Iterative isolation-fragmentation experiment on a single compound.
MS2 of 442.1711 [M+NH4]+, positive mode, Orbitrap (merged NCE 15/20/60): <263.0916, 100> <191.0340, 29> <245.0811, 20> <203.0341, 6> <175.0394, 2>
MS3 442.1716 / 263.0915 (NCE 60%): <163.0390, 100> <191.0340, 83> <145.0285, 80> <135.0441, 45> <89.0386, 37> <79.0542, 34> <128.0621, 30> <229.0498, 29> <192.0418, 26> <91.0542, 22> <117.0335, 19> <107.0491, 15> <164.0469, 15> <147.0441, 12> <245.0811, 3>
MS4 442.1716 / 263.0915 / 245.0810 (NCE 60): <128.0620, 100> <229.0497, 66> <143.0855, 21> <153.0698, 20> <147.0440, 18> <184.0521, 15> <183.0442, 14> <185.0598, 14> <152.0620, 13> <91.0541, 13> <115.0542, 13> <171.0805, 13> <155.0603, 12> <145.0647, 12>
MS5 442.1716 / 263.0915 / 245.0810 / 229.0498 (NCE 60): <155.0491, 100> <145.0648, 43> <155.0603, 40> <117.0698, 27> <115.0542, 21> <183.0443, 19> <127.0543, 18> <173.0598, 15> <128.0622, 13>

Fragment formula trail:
C20H28NO10+, minus C6H13NO5 gives C14H15O5+, minus H2O gives C14H13O4+, minus CH4 gives C13H9O4+
- Give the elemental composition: C20H24O10
- Metabolite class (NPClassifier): Shikimates and Phenylpropanoids > Coumarins > Furocoumarins
- Common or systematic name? Isorutarin
- Enter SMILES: CC(C)(OC1OC(CO)C(O)C(O)C1O)C1Cc2cc3ccc(=O)oc3c(O)c2O1
- Natural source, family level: Rutaceae
